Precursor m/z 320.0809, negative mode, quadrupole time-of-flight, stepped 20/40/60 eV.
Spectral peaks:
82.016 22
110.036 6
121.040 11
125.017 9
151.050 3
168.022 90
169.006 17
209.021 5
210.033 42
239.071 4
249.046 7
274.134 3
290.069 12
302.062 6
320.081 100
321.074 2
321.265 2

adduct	[M-H]-
formula	C15H16ClN3O3
smiles	Cc1cc(Cl)ccc1C(=O)NC1COCC1Oc1cn[nH]c1
